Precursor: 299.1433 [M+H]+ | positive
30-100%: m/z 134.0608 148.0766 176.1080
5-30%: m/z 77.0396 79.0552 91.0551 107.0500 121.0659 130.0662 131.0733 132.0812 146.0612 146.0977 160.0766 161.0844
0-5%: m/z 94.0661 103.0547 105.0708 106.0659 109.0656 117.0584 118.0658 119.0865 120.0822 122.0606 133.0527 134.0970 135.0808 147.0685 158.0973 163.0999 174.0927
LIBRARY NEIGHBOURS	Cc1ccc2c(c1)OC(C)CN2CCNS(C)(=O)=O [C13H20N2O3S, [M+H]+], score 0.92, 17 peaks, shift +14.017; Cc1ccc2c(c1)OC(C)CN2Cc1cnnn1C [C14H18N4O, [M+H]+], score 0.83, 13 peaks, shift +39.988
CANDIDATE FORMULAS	C14H20ClFN4 (-0.1 ppm), C14H22N2O3S (+3.1 ppm), C10H21F2N4O2P (-3.3 ppm), C15H23O4P (+8.8 ppm); 31 CHNOPSFCl formulas within 10 ppm
FORMULA	C14H22N2O3S
PRECURSOR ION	C14H23N2O3S+
SMILES	CCS(=O)(=O)NCCN1CC(C)Oc2ccc(C)cc21
INSTRUMENT	Bruker timsTOF Pro 2
COLLISION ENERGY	60 eV
CCS	167.2
